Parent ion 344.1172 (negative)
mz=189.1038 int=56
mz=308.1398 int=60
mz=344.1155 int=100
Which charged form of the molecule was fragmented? [M+Cl]-. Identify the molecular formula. C18H19N3O2. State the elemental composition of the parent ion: C18H19ClN3O2-. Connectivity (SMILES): Cc1ccc(NC(=O)Nc2ccccc2)cc1N1CCCC1=O. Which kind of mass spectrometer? Orbitrap ID-X. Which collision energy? merged NCE 15/20/60.
